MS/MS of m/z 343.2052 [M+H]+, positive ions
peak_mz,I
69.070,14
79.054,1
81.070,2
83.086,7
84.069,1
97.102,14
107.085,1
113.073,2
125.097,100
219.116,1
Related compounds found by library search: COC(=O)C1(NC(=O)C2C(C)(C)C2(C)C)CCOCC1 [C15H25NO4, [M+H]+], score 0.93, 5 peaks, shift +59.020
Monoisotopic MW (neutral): 342.1977
Molecular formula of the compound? C17H30N2O3S
Can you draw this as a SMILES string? CCCCC1(C(=O)N2CCN(C3CCS(=O)(=O)CC3)CC2)CC1
MS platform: Bruker timsTOF Pro 2
Energy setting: 40 eV
Collision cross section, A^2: 188.4
